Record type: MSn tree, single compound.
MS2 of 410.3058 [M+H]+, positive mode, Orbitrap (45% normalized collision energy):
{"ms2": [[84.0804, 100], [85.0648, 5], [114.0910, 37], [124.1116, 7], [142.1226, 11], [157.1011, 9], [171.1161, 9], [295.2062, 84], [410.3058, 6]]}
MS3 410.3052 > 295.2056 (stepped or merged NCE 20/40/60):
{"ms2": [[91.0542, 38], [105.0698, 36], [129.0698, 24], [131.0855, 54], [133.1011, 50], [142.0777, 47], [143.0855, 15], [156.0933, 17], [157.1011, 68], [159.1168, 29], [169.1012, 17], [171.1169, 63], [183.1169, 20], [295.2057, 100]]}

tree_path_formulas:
C27H40NO2+ -(C6H13NO)-> C21H27O+
FORMULA	C27H39NO2
SMILES	Cc1c(C(C)C2NCC(C)CC2O)ccc2c1CC1C2CC=C2CC(O)CCC21C
NAME	Veratramine
